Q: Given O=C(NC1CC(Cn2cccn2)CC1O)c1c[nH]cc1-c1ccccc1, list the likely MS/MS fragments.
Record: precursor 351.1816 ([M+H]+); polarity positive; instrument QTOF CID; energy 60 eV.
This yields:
77.039	17	C6H5+
79.055	18	C6H7+
114.092	3	C6H12NO+
115.055	100
141.057	3	C10H7N+
142.066	64	C10H8N+
144.082	7	C10H10N+
170.061	69	C11H8NO+
